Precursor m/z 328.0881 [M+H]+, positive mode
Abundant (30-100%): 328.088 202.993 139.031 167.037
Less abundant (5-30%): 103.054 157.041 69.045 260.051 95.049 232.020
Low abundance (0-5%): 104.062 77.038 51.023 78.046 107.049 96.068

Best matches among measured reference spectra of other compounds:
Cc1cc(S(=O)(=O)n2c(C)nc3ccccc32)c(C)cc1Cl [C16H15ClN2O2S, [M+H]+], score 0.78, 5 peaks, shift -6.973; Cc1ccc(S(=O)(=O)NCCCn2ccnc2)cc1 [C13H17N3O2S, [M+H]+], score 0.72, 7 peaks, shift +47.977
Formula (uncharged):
C14H18ClN3O2S
Which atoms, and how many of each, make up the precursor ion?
C14H19ClN3O2S+
Any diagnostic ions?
77.038 = phenyl
Degree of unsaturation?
7
Report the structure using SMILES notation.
Cc1cc(S(=O)(=O)NCCCn2ccnc2)c(C)cc1Cl
Instrument:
Orbitrap ID-X, MSn scans merged into one pseudo-MS2
Which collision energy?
NCE 20/40/45/60 merged
